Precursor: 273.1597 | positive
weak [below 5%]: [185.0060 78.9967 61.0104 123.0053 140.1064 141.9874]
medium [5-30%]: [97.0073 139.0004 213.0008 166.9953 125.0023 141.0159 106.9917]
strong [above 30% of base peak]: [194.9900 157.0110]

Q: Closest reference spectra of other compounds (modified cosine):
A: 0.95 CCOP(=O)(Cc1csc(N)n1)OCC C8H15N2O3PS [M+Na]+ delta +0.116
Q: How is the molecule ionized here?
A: [M+H-H2O]+
Q: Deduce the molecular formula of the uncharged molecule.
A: C16H22N2O3
Q: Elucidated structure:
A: O=C(CCC1CCCNC1)NCc1ccccc1C(=O)O
Q: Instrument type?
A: Orbitrap ID-X
Q: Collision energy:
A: merged NCE 15/20/60
